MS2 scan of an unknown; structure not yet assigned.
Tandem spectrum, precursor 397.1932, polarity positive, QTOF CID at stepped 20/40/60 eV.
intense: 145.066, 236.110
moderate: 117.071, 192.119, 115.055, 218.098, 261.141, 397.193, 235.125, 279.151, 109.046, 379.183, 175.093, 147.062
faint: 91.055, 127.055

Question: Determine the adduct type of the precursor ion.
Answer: [M+H]+
Question: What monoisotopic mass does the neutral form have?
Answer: 396.1849
Question: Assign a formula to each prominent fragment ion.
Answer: 379.183 C23H24FN2O2+, 279.151 C15H20FN2O2+, 261.141 C15H18FN2O+, 236.110 C13H15FNO2+, 235.125 C13H16FN2O+, 218.098 C13H13FNO+, 192.119 C12H15FN+, 109.046 C7H6F+
Question: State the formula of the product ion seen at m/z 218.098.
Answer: C13H13FNO+
Question: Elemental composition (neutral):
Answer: C23H25FN2O3
Question: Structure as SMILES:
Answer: CC(NC(=O)N1CCC(O)(Cc2ccc(F)cc2)CC1)c1cc2ccccc2o1
